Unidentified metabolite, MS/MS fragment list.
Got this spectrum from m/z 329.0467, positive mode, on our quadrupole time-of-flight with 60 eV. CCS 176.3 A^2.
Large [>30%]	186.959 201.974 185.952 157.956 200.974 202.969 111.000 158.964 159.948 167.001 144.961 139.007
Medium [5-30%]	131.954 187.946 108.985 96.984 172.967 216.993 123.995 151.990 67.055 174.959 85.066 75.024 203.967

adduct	[M+H]+
neutral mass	328.0381
precursor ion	C14H15Cl2N2O3+
fragments	159.948 C6H2Cl2O+, 144.961 C6H3Cl2+, 131.954 C5H2Cl2+, 111.000 C6H4Cl+, 108.985 C6H2Cl+
formula	C14H14Cl2N2O3
rdbe	8
groups	methoxy, benzene ring, aryl chloride
smiles	C1COCC(c2nnc(-c3cc(Cl)c(OC)c(Cl)c3)o2)C1
